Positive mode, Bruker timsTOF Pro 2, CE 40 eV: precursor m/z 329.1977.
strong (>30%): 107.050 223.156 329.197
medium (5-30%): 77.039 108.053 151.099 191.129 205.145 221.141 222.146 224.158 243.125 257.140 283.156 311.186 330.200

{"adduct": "[M+H]+", "neutral_losses": "H2O (water) to 311.186", "formula": "C18H24N4O2", "smiles": "CN(Cc1cccc(O)c1)c1cc(N2CCCC(CO)C2)ncn1", "name": "3-[({6-[3-(hydroxymethyl)piperidin-1-yl]pyrimidin-4-yl}(methyl)amino)methyl]phenol"}
